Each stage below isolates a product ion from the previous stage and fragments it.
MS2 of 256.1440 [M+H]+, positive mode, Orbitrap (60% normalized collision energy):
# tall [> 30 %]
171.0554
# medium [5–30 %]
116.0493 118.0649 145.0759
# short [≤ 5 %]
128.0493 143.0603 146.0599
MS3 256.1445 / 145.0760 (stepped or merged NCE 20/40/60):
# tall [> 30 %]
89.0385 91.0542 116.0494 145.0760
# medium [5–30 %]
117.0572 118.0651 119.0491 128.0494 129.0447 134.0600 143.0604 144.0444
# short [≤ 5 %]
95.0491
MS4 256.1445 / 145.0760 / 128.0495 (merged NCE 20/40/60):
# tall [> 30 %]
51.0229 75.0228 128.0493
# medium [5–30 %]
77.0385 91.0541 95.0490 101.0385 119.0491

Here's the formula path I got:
C15H18N3O+, minus C6H9NO gives C9H9N2+, minus H3N gives C9H6N+
- Predicted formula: C15H17N3O
- Which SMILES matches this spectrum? O=C(Nc1cnc2ccccc2c1)NC1CCCC1
